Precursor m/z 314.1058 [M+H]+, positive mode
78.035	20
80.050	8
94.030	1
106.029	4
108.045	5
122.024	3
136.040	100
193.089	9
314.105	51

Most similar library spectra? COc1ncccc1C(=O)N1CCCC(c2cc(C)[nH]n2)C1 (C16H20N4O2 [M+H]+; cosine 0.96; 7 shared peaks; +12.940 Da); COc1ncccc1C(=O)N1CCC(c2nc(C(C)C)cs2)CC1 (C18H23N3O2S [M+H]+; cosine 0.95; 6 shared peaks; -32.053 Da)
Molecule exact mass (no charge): 313.0975
Deduce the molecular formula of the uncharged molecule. C15H12FN5O2
What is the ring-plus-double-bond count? 12
Tentative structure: COc1ncccc1C(=O)Nc1cc(-c2nc[nH]n2)ccc1F
Which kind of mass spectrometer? Bruker timsTOF Pro 2
Energy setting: stepped 20/40/60 eV
Collision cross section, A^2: 175.5
